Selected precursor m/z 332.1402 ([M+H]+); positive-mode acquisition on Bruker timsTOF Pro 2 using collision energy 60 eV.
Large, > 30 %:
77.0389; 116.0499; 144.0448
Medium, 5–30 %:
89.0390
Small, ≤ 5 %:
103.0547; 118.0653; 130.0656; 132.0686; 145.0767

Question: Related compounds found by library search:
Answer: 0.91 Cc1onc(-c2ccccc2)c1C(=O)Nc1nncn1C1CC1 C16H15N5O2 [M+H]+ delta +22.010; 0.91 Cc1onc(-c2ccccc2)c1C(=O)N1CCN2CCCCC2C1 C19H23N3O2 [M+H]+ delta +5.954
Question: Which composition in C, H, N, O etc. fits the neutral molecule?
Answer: C20H17N3O2
Question: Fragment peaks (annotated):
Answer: 144.0448 C9H6NO+, 132.0686 C8H8N2+, 130.0656 C9H8N+, 116.0499 C8H6N+, 77.0389 C6H5+
Question: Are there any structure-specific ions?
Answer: 77.0389 = phenyl
Question: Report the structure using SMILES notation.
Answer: Cc1cc2cc(NC(=O)c3c(-c4ccccc4)noc3C)ccc2[nH]1
